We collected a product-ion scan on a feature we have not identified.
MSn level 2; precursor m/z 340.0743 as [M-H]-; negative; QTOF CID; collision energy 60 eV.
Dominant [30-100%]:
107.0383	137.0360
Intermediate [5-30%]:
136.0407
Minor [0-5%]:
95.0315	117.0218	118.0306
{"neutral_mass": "341.0812", "precursor_ion": "C17H11FN3O4-", "fragments": "137.0360 C6H5N2O2-; 95.0315 C6H4F-", "formula": "C17H12FN3O4", "rdbe": "13", "groups": "amide, nitro, benzene ring, aryl fluoride", "smiles": "O=C(Cc1coc(-c2ccc(F)cc2)n1)Nc1ccc([N+](=O)[O-])cc1"}
